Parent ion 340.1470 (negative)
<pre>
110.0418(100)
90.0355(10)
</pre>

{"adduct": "[M-H]-", "neutral_mass": "341.1540", "formula": "C19H20FN3O2", "precursor_ion": "C19H19FN3O2-", "fragments": "110.0418 C6H5FN-, 90.0355 C6H4N-", "smiles": "O=C(NCC1CCN(c2ccccc2)C1)C(=O)Nc1ccc(F)cc1", "instrument": "Bruker timsTOF Pro 2", "collision_energy": "60 eV", "ccs": "192.2"}
